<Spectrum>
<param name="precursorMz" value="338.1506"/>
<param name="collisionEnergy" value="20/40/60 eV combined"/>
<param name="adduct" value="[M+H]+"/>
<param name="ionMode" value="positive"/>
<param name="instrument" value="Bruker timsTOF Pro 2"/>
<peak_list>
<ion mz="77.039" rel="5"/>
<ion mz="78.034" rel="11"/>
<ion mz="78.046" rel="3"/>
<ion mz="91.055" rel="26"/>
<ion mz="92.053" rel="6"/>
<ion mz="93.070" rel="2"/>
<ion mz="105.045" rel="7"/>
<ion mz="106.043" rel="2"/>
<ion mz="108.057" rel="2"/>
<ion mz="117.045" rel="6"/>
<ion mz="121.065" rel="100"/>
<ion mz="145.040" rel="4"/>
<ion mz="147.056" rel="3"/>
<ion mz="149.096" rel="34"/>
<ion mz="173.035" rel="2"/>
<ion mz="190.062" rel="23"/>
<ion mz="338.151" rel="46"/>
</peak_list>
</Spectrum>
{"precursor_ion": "C19H20N3O3+", "formula": "C19H19N3O3", "rdbe": "12", "smiles": "o1nc(-c2ccccn2)cc1C(=O)NC(C)Cc1cccc(OC)c1"}
